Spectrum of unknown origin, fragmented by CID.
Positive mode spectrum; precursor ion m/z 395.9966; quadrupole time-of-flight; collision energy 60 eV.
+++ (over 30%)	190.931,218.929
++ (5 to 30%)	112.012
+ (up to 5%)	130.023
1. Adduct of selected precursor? [M+H]+
2. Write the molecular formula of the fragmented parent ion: C16H10BrF3N3O+
3. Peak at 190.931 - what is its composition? C6H2BrF2+
4. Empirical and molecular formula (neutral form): C16H9BrF3N3O
5. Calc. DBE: 12
6. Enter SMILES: O=C(Nc1cnn(-c2ccccc2F)c1)c1cc(F)c(F)cc1Br
